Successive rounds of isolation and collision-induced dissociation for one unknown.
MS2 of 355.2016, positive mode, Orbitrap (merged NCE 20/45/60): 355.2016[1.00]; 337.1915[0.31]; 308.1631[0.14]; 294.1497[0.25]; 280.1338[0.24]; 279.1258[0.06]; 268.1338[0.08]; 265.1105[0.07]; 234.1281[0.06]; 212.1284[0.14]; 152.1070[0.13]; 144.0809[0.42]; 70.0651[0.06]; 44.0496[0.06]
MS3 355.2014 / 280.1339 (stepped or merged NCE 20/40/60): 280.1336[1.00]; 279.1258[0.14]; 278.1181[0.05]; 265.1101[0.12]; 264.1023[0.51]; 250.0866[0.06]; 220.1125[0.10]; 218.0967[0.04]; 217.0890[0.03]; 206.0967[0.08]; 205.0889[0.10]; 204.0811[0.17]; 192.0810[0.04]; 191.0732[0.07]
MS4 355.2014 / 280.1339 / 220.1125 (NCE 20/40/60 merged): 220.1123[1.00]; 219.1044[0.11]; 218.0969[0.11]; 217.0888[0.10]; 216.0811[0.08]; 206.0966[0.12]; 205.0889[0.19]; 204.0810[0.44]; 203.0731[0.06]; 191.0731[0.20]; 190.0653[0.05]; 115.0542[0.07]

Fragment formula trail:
C21H27N2O3+, minus C3H9NO gives C18H18NO2+, minus C2H4O2 gives C16H14N+
ADDUCT	[M+H]+
FORMULA	C21H26N2O3
SMILES	CCC12CCCN3CCc4c(n(c5ccccc45)C(O)(C(=O)OC)C1)C32
NAME	vincamine
